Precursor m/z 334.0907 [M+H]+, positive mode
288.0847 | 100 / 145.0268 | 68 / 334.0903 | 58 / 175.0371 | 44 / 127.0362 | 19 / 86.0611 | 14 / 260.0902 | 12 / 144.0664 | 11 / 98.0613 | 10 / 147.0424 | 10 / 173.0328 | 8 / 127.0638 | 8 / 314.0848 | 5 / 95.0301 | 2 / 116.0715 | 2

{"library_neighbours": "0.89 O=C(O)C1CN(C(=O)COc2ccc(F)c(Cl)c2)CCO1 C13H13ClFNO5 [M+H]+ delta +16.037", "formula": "C14H14F3NO5", "fragments": "288.0847 C13H13F3NO3+, 175.0371 C8H6F3O+, 145.0268 C7H4F3+", "neutral_losses": "CH2O2 (formic acid (or H2O + CO)) to 288.0847", "groups": "carboxylic acid, amide, benzene ring, morpholine, trifluoromethyl", "smiles": "O=C(O)C1CN(C(=O)COc2ccc(C(F)(F)F)cc2)CCO1", "instrument": "Bruker timsTOF Pro 2", "collision_energy": "20/40/60 eV combined", "ccs": "174.5"}
